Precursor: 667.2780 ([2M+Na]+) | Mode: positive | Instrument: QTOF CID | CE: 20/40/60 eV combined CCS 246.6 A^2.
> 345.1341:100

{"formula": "C15H19FN4O3"}
